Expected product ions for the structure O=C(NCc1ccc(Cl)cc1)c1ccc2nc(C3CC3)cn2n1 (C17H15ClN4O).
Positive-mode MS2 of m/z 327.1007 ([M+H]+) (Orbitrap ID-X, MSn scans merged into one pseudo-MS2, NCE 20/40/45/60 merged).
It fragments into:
- s, 30-100%: 125.0151 160.0868 327.1006
- m, 5-30%: 63.0228 67.0415 72.9838 82.0650 89.0384 90.0463 98.9995 132.0555
- w, 0-5%: 54.0338
